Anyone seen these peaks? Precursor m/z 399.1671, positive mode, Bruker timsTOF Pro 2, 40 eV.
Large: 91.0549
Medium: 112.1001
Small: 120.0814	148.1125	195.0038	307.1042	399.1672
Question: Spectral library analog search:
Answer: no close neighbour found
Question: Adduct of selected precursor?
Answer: [M+H]+
Question: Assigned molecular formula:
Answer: C18H24F2N4O2S
Question: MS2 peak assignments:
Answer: 195.0038 C5H5F2N2O2S+; 112.1001 C6H12N2+
Question: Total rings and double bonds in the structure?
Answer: 8
Question: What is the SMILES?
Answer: CC1CN(Cc2ccccc2)CCCN1S(=O)(=O)c1cnn(CC(F)F)c1
